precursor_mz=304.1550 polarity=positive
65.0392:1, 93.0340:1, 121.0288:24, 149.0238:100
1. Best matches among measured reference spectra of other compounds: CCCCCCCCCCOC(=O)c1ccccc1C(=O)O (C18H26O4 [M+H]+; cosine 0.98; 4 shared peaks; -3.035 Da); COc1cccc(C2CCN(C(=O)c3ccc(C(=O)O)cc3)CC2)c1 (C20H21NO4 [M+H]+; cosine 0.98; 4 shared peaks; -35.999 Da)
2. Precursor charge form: [M+H]+
3. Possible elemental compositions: C17H21NO4 (+2.2 ppm), C7H20ClF2N9 (-6.9 ppm), C12H19F2N5O2 (-9.8 ppm); 23 CHNOPSFCl formulas within 10 ppm
4. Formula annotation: C17H21NO4
5. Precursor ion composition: C17H22NO4+
6. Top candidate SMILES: C1CC(C2CCCO2)CCN1C(=O)c1cccc(C(=O)O)c1
7. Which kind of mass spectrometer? Bruker timsTOF Pro 2
8. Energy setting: 40 eV
9. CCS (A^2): 175.1
